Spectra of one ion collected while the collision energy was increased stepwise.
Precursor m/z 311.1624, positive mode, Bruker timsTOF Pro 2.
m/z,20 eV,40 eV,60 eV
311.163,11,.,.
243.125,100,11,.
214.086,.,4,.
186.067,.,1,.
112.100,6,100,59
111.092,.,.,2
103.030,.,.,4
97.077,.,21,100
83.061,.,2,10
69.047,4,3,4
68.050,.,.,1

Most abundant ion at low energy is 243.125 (C13H15N4O+); at high energy it is 97.077 (C5H9N2+).
Adduct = [M+H]+
Formula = C16H18N6O
Smiles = CCN1CCN(C(=O)c2ccc(C#N)cn2)CC1c1ncc[nH]1
